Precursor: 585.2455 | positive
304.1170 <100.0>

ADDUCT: [2M+Na]+
NEUTRAL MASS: 281.1277
FORMULA: C15H15N5O
FRAGMENTS: 304.1170 C15H15N5NaO+
INSTRUMENT: Bruker timsTOF Pro 2
COLLISION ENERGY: 40 eV
CCS: 249.2
